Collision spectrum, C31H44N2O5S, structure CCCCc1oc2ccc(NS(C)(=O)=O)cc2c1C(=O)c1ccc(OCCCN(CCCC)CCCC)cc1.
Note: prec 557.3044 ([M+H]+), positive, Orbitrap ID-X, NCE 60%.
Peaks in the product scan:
# abundant (> 30 %)
100.1121,58.0651
# less abundant (5–30 %)
142.1593,114.1279,86.0965,44.0495
# low abundance (≤ 5 %)
128.1434,57.0699
